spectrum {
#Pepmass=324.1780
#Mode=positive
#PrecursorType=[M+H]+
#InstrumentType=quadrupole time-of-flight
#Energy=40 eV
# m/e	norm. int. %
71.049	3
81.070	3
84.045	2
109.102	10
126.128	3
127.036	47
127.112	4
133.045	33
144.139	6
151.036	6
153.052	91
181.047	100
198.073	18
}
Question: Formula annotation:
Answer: C18H23F2NO2
Question: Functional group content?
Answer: amide, benzene ring, aryl fluoride
Question: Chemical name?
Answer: 2-(2,6-difluorophenyl)-N-[4-(oxolan-2-yl)butan-2-yl]cyclopropane-1-carboxamide
Question: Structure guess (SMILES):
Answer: CC(CCC1CCCO1)NC(=O)C1CC1c1c(F)cccc1F
